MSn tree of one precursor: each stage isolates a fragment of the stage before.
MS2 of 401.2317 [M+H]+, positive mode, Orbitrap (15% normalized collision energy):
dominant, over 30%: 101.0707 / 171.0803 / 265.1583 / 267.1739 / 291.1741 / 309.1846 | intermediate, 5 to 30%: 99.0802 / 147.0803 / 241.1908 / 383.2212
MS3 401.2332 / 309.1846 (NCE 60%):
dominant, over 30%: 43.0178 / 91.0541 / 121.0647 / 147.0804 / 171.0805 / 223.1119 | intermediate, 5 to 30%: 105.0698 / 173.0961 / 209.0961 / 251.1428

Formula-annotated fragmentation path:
C24H33O5+, minus C3H8O3 gives C21H25O2+
Q: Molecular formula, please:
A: C24H32O5
Q: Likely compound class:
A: Steroids and steroid derivatives / Pregnane steroids
Q: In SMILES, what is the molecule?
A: CCC(=O)OC1(C(C)=O)CCC2C3CCC4=CC(=O)C=CC4(C)C3C(O)CC21C
Q: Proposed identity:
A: deprodone propionate
